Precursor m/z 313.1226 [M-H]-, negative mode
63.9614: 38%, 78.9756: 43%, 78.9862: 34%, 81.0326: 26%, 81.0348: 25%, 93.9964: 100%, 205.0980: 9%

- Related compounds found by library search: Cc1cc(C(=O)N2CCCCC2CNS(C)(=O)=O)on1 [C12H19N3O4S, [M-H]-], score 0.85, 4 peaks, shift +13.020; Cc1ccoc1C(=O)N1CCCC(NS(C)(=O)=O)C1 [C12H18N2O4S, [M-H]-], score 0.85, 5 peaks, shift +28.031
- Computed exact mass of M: 314.1300
- Give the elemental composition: C14H22N2O4S
- Main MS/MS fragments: 205.0980 C11H13N2O2-; 93.9964 CH4NO2S-; 81.0348 C5H5O-; 78.9862 CH3O2S-; 63.9614 O2S-
- Substructures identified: amide, sulfonamide, piperidine, furan
- State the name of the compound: N-{2-[1-(2-methylfuran-3-carbonyl)piperidin-2-yl]ethyl}methanesulfonamide
- Structure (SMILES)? o1ccc(C(=O)N2CCCCC2CCNS(C)(=O)=O)c1C
- Instrument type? Bruker timsTOF Pro 2
- Energy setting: 60 eV
- CCS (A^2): 173.2
